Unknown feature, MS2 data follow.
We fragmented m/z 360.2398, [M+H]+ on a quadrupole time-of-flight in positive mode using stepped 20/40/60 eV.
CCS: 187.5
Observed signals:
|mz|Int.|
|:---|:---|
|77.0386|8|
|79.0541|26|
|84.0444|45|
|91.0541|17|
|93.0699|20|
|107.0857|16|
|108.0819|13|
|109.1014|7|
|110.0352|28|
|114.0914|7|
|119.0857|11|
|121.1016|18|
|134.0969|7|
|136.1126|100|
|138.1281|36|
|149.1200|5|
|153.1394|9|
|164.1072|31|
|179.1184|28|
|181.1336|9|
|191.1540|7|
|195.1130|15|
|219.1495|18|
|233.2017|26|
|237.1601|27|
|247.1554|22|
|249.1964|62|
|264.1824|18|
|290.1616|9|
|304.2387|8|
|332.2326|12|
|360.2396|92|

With [M+H]+ as the ion type, we get M = 360.2398 - 1.0073 = 359.2325.
Candidates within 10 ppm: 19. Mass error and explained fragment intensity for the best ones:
C19H29N5O2 +1.1 ppm, 98%
C16H30FN5O3 -2.1 ppm, 88%
C14H30ClN9 +3.5 ppm, 85%
C17H34N3O3P -3.5 ppm, 92%
C16H33N5O2S -8.3 ppm, 85%
Fragment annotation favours C19H29N5O2, with a +1.1 ppm error and RDBE of 8.
Peak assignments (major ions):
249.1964 C15H25N2O+, loss of C4H5N3O
179.1184 C10H15N2O+, loss of C9H15N3O
164.1072 C10H14NO+, loss of C9H16N4O
138.1281 C9H16N+, loss of C10H14N4O2
136.1126 C9H14N+, loss of C10H16N4O2
110.0352 C4H4N3O+, loss of C15H26N2O
84.0444 C4H6NO+, loss of C15H24N4O
Possible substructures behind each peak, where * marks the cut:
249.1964 *N1CCC2(CCCC2NC(=O)CC2CC2C)CC1
164.1072 *C(=O)N1CCC2(CCCC2*)CC1
138.1281 *C1CCCC12CCN(*)CC2
136.1126 *C1CCCC12CCN(*)CC2
Assigned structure Cc1n[nH]nc1C(=O)N1CCC2(CCCC2NC(=O)CC2CC2C)CC1; molecular formula C19H29N5O2.
